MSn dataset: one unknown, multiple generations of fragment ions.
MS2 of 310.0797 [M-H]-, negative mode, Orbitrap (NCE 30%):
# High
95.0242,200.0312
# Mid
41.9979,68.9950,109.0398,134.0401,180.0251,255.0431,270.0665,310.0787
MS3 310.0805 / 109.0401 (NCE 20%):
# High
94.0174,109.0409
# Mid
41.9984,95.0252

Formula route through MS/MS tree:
C14H11F3N3O2-, minus C9H6F3NO gives C5H5N2O-
1. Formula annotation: C14H12F3N3O2
2. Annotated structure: COc1ncc(C(=O)NCc2ccccc2C(F)(F)F)cn1
3. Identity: 2-METHOXY-N-{[2-(TRIFLUOROMETHYL)PHENYL]METHYL}PYRIMIDINE-5-CARBOXAMIDE
